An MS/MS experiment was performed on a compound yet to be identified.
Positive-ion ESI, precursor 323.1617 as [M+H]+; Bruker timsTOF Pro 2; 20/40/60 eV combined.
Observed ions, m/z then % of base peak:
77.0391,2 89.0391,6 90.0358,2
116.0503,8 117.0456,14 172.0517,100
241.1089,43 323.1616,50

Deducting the [M+H]+ adduct from the precursor gives 323.1617 - 1.0073 = 322.1544 Da.
38 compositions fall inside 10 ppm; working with C17H18N6O (+0.7 ppm; RDBE 12).
The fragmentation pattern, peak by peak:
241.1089 C13H13N4O+, loss of C4H6N2
172.0517 C9H6N3O+, loss of C8H13N3
117.0456 C7H5N2+, loss of C10H14N4O
116.0503 C8H6N+, loss of C9H13N5O
Pretty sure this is Cc1cnn(C2CCN(C(=O)c3cnn(-c4ccccc4)n3)C2)c1 - formula checks out as C17H18N6O.
